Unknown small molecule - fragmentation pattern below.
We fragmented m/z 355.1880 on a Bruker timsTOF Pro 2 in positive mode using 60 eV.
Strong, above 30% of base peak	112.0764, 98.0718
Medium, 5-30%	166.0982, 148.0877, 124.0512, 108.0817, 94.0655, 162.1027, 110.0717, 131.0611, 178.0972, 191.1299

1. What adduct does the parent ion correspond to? [M+H]+
2. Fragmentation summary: 166.0982 C8H12N3O+, 162.1027 C9H12N3+, 148.0877 C8H10N3+, 124.0512 C5H6N3O+, 112.0764 C6H10NO+, 108.0817 C7H10N+, 98.0718 C4H8N3+, 94.0655 C6H8N+
3. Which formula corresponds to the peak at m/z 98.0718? C4H8N3+
4. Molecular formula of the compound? C18H22N6O2
5. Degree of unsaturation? 11
6. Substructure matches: alcohol, tertiary amine, benzene ring, piperidine
7. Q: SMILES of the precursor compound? Cn1cnnc1CC1(O)CCCN(Cc2nc(-c3ccccc3)no2)C1
